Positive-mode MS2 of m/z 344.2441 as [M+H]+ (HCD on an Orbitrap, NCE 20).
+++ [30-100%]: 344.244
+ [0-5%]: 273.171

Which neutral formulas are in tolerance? C19H37NS2 (+0.2 ppm), C19H29N5O (-1.1 ppm), C14H29F4N5 (+2.7 ppm), C18H33NO5 (+2.8 ppm), C16H30FN5O2 (-4.5 ppm); 6 CHNOPSFCl formulas within 5 ppm. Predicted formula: C19H29N5O. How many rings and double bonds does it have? 8. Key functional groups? amide, piperidine, pyrrolidine, pyrimidine. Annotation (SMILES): O=C(C1CCN(c2cc(N3CCCCC3)ncn2)CC1)N1CCCC1.
